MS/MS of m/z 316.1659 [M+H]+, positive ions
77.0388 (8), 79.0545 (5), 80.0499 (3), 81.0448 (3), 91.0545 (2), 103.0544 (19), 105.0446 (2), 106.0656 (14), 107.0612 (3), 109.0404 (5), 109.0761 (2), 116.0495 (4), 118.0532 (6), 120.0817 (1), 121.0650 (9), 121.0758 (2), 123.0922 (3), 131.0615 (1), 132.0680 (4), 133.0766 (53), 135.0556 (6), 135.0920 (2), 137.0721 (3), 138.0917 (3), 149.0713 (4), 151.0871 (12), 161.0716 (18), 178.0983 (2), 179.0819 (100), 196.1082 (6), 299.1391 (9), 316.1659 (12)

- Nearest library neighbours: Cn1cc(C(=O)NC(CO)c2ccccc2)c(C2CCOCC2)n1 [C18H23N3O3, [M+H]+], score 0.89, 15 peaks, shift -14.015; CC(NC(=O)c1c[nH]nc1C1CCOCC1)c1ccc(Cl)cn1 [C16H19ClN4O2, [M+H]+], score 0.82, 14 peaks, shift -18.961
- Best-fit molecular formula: C17H21N3O3
- What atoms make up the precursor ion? C17H22N3O3+
- Functional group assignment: amide; alcohol; benzene ring; pyrazole
- Structure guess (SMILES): c1cccc(C(CO)NC(=O)c2c[nH]nc2C2CCOCC2)c1
- Instrument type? Bruker timsTOF Pro 2
- Collision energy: stepped 20/40/60 eV
- CCS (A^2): 173.6
